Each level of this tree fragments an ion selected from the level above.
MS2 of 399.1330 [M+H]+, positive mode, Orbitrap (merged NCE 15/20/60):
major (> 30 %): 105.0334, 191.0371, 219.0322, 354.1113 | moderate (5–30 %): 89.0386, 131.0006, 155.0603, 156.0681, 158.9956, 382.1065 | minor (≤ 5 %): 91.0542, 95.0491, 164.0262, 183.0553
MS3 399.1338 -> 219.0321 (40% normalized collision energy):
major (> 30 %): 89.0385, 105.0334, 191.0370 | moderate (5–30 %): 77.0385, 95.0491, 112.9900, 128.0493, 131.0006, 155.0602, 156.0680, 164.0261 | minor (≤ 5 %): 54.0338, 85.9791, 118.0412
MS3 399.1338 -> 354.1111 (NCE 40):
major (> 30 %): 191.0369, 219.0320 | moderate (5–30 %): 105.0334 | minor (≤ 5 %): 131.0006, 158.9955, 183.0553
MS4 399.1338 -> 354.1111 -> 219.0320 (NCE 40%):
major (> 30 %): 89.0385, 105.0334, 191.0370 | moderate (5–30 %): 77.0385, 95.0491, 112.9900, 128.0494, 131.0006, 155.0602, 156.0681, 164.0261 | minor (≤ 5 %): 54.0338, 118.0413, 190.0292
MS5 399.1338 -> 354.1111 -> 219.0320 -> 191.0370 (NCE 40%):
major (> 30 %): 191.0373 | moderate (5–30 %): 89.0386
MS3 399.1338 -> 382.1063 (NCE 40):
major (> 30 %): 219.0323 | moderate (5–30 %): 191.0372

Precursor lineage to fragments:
C19H20ClN6O2+ -(C8H12N4O)-> C11H8ClN2O+
C19H20ClN6O2+ -(CH3NO)-> C18H17ClN5O+ -(C7H9N3)-> C11H8ClN2O+ -(CO)-> C10H8ClN2+
C19H20ClN6O2+ -(H3N)-> C19H17ClN5O2+
- Candidate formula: C19H19ClN6O2
- Proposed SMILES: c1(Cn2cc(Cl)cn2)ccc(C(=O)N2CCc3c(cnn3C)C2C(N)=O)cc1
